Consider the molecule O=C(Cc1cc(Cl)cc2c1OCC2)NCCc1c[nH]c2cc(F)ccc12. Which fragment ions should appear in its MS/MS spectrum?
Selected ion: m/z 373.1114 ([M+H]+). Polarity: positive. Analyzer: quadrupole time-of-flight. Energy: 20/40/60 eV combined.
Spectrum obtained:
162.072/100% "C10H9FN+"
167.026/18% "C9H8ClO+"
373.112/14% "C20H19ClFN2O2+"
115.055/9% "C9H7+"
161.064/7% "C10H8FN+"
135.061/6%
139.031/5% "C8H8Cl+"
179.098/5% "C10H12FN2+"
CCS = 177.8
